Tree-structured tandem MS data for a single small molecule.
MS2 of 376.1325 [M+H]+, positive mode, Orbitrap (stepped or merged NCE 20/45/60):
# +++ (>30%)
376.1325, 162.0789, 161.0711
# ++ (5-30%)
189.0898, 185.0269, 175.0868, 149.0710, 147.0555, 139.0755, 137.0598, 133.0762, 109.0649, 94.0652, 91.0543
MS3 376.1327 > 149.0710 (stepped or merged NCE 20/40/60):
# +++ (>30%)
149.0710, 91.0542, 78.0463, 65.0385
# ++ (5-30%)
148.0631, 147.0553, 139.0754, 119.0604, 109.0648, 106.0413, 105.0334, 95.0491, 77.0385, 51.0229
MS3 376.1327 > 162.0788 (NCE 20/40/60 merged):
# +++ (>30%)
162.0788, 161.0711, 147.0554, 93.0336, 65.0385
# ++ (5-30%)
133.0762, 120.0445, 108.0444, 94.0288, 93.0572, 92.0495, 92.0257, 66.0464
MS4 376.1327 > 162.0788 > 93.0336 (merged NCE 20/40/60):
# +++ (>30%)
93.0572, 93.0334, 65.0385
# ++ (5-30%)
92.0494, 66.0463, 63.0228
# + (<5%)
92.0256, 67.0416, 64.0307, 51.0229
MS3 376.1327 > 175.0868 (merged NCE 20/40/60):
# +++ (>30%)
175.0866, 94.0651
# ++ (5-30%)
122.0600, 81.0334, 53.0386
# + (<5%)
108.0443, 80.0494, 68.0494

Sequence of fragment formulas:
C18H22N3O4S+ -(C10H13NO3S)-> C8H9N2O+
C18H22N3O4S+ -(C9H12NO3S)-> C9H10N2O+
C18H22N3O4S+ -(C8H11NO3S)-> C10H11N2O+
formula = C18H21N3O4S
smiles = c1(C)cc(OC)ccc1S(=O)(=O)NCCc1nc(-c2ccco2)cn1C
